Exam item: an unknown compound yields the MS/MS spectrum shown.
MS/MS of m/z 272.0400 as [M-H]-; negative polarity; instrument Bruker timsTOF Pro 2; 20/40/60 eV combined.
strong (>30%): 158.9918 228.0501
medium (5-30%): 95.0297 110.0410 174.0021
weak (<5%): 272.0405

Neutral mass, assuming [M-H]-: 272.0400 + 1.0073 = 273.0473 Da.
35 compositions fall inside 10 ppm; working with C11H12FNO4S (+0.6 ppm; RDBE 6).
Reading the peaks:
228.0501 C10H11FNO2S-, loss of carbon dioxide (CO2)
158.9918 C6H4FO2S-, loss of C5H7NO2
95.0297 C6H4F-, loss of C5H7NO4S
Result: 1-(3-fluorobenzenesulfonyl)pyrrolidine-3-carboxylic acid | C11H12FNO4S | N1(S(=O)(=O)c2cccc(F)c2)CCC(C(=O)O)C1
Spatial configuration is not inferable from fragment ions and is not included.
